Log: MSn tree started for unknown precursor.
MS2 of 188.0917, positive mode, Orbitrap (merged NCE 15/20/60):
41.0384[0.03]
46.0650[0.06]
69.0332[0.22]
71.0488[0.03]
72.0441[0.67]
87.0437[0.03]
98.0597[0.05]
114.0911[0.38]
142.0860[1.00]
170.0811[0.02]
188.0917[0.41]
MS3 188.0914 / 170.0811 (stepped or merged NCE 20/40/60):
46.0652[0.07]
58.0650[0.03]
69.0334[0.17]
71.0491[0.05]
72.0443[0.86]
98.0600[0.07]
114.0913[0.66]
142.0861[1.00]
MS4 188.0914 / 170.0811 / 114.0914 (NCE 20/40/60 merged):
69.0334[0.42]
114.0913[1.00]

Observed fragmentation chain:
C8H14NO4+, minus H2O gives C8H12NO3+, minus C2O2 gives C6H12NO+
Adduct	[M+H]+
Formula	C8H13NO4
Smiles	CN(C)C(=O)C1CCC(C(=O)O)O1
